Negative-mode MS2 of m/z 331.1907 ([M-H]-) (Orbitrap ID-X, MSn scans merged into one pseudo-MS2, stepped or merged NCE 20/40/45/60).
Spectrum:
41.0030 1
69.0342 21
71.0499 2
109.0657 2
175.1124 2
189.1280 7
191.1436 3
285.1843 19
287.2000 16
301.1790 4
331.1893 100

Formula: C20H28O4
Precursor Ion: C20H27O4-
Class: Lipids and lipid-like molecules > Prenol lipids > Diterpenoids
Np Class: Terpenoids / Diterpenoids
Groups: carboxylic acid; alcohol; furan
Smiles: CC1CC(O)C2(C)C(C(=O)O)=CCCC2C1(C)CCc1ccoc1
Name: 5-[2-(FURAN-3-YL)ETHYL]-8-HYDROXY-5,6,8A-TRIMETHYL-3,4,4A,6,7,8-HEXAHYDRONAPHTHALENE-1-CARBOXYLIC ACID
Reported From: Duranta erecta, Dodonaea viscosa
